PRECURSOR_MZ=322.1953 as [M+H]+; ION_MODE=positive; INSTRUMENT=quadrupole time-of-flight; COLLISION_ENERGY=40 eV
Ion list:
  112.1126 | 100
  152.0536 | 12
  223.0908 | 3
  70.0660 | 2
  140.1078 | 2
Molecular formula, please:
C17H27N3OS
Candidate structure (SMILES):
CC1CCN(CC(=O)N(C)Cc2nc3c(s2)CCCC3)CC1
